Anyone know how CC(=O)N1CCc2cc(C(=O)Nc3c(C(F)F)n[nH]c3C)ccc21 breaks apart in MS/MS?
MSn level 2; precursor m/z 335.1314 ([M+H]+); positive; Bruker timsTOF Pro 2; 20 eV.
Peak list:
Mass  height  assignment
188.071  4  C11H10NO2+
253.110  25
273.116  10
295.120  73  C16H15N4O2+
315.127  100  C16H16FN4O2+
335.132  5  C16H17F2N4O2+
CCS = 268.4
